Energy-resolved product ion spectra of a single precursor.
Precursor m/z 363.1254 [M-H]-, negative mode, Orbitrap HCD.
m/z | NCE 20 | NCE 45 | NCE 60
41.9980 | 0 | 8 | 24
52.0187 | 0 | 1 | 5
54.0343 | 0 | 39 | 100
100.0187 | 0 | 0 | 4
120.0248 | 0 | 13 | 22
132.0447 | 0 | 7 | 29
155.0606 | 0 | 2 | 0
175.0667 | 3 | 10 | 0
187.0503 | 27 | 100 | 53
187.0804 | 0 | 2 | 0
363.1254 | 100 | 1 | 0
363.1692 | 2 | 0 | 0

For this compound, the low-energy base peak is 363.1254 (C20H16FN4O2-) and the high-energy base peak is 54.0343 (C3H4N-).
fragments: 187.0503 C10H7N2O2-; 54.0343 C3H4N-; 41.9980 CNO-
formula: C20H17FN4O2
smiles: Cn1nc(-c2ccc(F)cc2)cc1C(=O)Nc1ccc2c(c1)C(=O)NCC2
